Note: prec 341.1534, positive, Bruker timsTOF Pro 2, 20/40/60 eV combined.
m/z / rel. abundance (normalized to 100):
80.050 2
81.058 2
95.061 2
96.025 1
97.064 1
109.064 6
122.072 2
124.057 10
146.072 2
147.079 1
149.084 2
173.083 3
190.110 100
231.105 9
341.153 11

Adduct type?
[M+H]+
What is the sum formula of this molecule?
C17H17FN6O
Structure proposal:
Cc1ccc(-n2nc(C)cc2NC(=O)CCc2cncc(F)c2)nn1
What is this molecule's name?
3-(5-fluoropyridin-3-yl)-N-[3-methyl-1-(6-methylpyridazin-3-yl)-1H-pyrazol-5-yl]propanamide
